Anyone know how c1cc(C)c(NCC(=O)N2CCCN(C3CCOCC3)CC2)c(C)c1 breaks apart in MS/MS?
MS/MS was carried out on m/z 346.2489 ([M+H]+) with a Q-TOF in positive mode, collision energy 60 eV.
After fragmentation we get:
1) 77.0391  9 "C6H5+"
2) 79.0547  11 "C6H7+"
3) 91.0547  2 "C7H7+"
4) 103.0549  9 "C8H7+"
5) 105.0706  52 "C8H9+"
6) 113.1084  4 "C6H13N2+"
7) 121.0895  2 "C8H11N+"
8) 132.0822  3 "C9H10N+"
9) 134.0976  100 "C9H12N+"
